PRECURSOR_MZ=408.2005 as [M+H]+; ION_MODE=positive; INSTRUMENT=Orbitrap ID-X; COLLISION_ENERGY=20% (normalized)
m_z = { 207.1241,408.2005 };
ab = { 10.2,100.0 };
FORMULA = C20H24F3N5O
FRAGMENTS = 207.1241 C10H15N4O+
RDBE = 10
SMILES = FC(F)(F)c1cccc(CN2CCN(c3nccc(N4CCOCC4)n3)CC2)c1
